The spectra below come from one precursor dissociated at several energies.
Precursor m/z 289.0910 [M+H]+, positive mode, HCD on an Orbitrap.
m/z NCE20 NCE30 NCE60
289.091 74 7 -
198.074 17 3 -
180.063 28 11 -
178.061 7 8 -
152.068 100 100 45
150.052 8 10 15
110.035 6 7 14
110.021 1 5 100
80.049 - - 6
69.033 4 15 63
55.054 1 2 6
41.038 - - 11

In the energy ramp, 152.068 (C6H9F3N+) starts as the base peak and 110.021 (C3H3F3N+) ends as it.
Q: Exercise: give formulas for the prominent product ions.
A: 152.068 C6H9F3N+, 150.052 C6H7F3N+, 110.035 C4H4N3O+, 110.021 C3H3F3N+, 41.038 C3H5+
Q: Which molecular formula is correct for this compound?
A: C11H11F3N4O2
Q: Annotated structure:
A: FC(F)(F)CN1CCC(c2nc(-c3cocn3)no2)C1
Q: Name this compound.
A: 3-(1,3-oxazol-4-yl)-5-[1-(2,2,2-trifluoroethyl)pyrrolidin-3-yl]-1,2,4-oxadiazole
